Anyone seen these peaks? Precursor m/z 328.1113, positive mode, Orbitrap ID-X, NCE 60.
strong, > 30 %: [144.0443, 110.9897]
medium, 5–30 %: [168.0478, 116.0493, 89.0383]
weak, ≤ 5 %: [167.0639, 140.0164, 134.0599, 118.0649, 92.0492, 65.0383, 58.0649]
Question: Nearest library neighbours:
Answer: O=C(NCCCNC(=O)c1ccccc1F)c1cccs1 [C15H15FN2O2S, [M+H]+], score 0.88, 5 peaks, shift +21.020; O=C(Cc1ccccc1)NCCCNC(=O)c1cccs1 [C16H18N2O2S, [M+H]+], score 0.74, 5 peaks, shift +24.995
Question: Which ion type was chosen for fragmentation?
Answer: [M+H]+
Question: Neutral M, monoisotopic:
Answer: 327.1041
Question: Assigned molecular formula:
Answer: C17H17N3O2S
Question: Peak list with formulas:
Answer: 168.0478 C8H10NOS+, 144.0443 C9H6NO+, 140.0164 C6H6NOS+, 118.0649 C8H8N+, 116.0493 C8H6N+, 110.9897 C5H3OS+
Question: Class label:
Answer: Organoheterocyclic compounds > Indoles and derivatives > Indolecarboxylic acids and derivatives
Question: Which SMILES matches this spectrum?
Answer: O=C(NCCCNC(=O)c1cccs1)c1cc2ccccc2[nH]1
